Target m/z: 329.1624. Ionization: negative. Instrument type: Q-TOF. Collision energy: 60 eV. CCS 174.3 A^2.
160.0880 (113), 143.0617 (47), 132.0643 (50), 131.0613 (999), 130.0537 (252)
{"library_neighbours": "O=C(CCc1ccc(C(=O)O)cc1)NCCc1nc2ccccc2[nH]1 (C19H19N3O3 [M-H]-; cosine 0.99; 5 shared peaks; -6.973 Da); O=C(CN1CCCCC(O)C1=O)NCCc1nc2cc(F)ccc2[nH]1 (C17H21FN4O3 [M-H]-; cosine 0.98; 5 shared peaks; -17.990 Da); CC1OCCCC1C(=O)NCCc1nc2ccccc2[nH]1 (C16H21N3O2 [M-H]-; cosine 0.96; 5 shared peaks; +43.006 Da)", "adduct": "[M-H]-", "candidate_formulas": "C17H22N4O3 (+1.5 ppm), C14H29ClF2N2S (-3.4 ppm), C12H22F4N4O2 (+5.4 ppm), C11H24F2N4O5 (-5.5 ppm), C17H25ClF2N2 (+6.8 ppm); 39 CHNOPSFCl formulas within 10 ppm", "formula": "C17H22N4O3", "groups": "amide; lactam; alcohol; benzene ring; imidazole", "smiles": "C(C(=O)NCCc1nc2ccccc2[nH]1)N1CCCCC(O)C1=O"}
